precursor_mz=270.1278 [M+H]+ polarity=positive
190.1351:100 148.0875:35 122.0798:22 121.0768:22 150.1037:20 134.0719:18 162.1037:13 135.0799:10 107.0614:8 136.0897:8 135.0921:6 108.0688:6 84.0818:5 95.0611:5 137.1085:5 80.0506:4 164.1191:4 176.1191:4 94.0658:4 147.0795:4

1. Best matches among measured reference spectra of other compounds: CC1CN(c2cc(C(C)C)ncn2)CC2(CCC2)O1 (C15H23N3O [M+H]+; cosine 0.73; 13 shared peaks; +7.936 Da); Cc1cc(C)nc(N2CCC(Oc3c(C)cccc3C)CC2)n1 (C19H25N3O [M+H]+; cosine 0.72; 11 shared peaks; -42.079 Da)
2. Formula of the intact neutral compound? C12H19N3O2S
3. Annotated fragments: 190.1351 C11H16N3+; 148.0875 C8H10N3+; 121.0768 C7H9N2+
4. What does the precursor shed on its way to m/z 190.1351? CH4O2S
5. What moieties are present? sulfone, pyrimidine
6. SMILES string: CC(C)c1cc(N2CCCS(=O)(=O)CC2)ncn1
7. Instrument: Bruker timsTOF Pro 2
8. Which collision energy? 60 eV
9. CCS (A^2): 161.2
